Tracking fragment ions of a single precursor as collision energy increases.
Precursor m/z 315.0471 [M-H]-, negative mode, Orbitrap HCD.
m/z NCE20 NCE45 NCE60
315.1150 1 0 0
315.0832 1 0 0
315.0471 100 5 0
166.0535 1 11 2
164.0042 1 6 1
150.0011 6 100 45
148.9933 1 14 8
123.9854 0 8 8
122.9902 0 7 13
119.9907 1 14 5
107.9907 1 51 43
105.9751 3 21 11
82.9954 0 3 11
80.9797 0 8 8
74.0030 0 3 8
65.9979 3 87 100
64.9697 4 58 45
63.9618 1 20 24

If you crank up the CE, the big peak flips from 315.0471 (C12H15N2O4S2-) to 65.9979 (C3NO-).
Identify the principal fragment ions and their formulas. 166.0535 C5H12NO3S-, 150.0011 C7H4NOS-, 148.9933 C7H3NOS-, 119.9907 C6H2NS-, 82.9954 C4H3S-, 65.9979 C3NO-, 64.9697 HO2S-, 63.9618 O2S-
Proposed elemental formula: C12H16N2O4S2
Structure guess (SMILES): C(CCOCC)NS(=O)(=O)c1cc(-c2ccno2)cs1
What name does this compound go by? N-(3-ethoxypropyl)-4-(1,2-oxazol-5-yl)thiophene-2-sulfonamide
